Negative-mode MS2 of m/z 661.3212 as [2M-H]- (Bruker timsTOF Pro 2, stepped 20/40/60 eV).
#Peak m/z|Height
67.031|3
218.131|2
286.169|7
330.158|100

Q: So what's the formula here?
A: C16H21N5O3
Q: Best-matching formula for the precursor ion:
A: C32H41N10O6-
Q: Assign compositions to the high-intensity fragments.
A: 330.158 C16H20N5O3-; 286.169 C15H20N5O-; 67.031 C3H3N2-
Q: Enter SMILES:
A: CCCn1nccc1C(=O)N1CCC(n2cc(C(=O)O)cn2)CC1
